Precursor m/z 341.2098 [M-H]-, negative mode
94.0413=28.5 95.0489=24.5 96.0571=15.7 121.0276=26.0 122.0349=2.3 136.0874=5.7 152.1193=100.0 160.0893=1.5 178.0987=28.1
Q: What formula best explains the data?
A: C18H26N6O
Q: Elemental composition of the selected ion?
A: C18H25N6O-
Q: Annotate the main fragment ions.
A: 178.0987 C9H12N3O-, 152.1193 C8H14N3-, 136.0874 C7H10N3-, 96.0571 C4H6N3-, 95.0489 C6H7O-, 94.0413 C4H4N3-
Q: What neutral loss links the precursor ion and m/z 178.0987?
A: C9H13N3
Q: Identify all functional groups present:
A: amide, piperidine, pyrazole
Q: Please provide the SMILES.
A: CC(C)(C)Cc1cc(NC(=O)C2CCN(c3cnccn3)CC2)[nH]n1
Q: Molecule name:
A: N-[3-(2,2-dimethylpropyl)-1H-pyrazol-5-yl]-1-(pyrazin-2-yl)piperidine-4-carboxamide
Q: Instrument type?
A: Bruker timsTOF Pro 2
Q: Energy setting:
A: 60 eV
Q: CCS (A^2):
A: 196.4
